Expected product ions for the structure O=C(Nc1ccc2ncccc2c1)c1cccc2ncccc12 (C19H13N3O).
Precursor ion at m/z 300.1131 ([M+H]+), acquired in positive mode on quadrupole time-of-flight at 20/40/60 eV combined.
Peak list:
-----
'300.114': 100 = C19H14N3O+
'128.050': 45 = C9H6N+
'117.058': 24
'146.060': 20
'156.045': 15 = C10H6NO+
'144.068': 11 = C9H8N2+
'145.076': 10 = C9H9N2+
'171.056': 10 = C10H7N2O+
'101.038': 6
-----
